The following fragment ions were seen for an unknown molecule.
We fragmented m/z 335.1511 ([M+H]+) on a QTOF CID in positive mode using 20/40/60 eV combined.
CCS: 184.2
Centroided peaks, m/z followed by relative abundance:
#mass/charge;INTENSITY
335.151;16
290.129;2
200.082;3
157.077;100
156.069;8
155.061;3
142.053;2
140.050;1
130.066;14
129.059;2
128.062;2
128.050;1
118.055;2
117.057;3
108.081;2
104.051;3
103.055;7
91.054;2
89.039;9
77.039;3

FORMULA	C19H18N4O2
SMILES	Cc1cccc(NC(=O)C(=O)NCc2cccc(-n3cccn3)c2)c1
